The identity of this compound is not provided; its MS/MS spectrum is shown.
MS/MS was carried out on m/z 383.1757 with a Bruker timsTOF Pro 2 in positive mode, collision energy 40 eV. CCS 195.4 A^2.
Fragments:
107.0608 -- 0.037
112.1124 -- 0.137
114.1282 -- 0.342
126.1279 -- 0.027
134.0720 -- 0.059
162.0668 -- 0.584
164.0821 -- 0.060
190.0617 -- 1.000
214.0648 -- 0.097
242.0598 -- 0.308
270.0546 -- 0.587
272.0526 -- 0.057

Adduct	[M+H]+
Neutral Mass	382.1675
Fragments	270.0546 C10H12N3O4S+; 214.0648 C8H12N3O2S+; 190.0617 C9H8N3O2+; 164.0821 C8H10N3O+; 162.0668 C8H8N3O+; 134.0720 C7H8N3+; 114.1282 C7H16N+; 112.1124 C7H14N+
Formula	C17H26N4O4S
Rdbe	7
Smiles	CC1CCCC(C)N1C(=O)Cn1cnc2c(c1=O)CCN(S(C)(=O)=O)C2
